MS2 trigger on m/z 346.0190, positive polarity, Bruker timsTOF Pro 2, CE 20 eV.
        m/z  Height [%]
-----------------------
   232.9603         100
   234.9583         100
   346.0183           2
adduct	[M+H]+
formula	C15H12BrN3O2
fragments	232.9603 C11H6BrO+
groups	amide, benzene ring, aryl bromide
name	6-bromo-N-[(5-methyl-1,2,4-oxadiazol-3-yl)methyl]naphthalene-2-carboxamide
smiles	Cc1nc(CNC(=O)c2ccc3cc(Br)ccc3c2)no1
